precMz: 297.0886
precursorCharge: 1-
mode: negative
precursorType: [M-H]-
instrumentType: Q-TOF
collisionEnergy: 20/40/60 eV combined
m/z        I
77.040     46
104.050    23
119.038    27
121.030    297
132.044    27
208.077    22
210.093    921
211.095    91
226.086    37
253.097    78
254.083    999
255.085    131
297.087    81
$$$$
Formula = C16H14N2O4
Smiles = NC(=O)C(NC(=O)c1ccc(C(=O)O)cc1)c1ccccc1
